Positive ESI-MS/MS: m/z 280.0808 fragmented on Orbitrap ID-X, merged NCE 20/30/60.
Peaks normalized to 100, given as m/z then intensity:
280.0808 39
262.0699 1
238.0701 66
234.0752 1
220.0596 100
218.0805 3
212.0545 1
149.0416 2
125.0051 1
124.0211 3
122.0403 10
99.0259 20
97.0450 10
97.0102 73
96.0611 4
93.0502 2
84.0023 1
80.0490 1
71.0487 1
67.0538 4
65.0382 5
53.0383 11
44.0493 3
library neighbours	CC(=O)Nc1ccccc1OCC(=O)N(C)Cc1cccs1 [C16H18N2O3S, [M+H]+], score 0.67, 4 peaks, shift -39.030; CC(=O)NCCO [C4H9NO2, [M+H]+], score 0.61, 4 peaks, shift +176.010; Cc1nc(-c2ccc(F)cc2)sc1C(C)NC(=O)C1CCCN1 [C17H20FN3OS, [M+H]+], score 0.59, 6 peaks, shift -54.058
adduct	[M+H-H2O]+
neutral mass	297.0842
formula	C12H16BNO5S
precursor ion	C12H15BNO4S+
fragments	238.0701 C10H13BNO3S+, 220.0596 C10H11BNO2S+, 122.0403 C5H5BNO2+, 99.0259 C5H7S+, 97.0450 C4H6BO2+, 97.0102 C5H5S+, 65.0382 C5H5+, 53.0383 C4H5+
smiles	O=C(O)CC1CCC(NC(=O)Cc2cccs2)B(O)O1
name	Vaborbactam
